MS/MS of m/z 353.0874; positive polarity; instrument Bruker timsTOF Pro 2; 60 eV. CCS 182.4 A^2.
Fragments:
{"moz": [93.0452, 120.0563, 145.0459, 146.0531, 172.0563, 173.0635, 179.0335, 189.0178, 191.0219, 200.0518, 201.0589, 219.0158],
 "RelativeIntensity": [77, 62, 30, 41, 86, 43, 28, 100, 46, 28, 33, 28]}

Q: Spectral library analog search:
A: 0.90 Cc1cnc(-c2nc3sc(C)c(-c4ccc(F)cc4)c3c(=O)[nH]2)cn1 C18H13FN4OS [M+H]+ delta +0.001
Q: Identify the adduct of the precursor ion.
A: [M+H]+
Q: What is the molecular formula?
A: C18H13FN4OS
Q: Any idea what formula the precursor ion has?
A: C18H14FN4OS+
Q: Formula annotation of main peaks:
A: 93.0452 C5H5N2+
Q: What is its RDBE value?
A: 14
Q: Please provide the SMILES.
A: Cc1ccnc(-c2nc3sc(C)c(-c4ccc(F)cc4)c3c(=O)[nH]2)n1
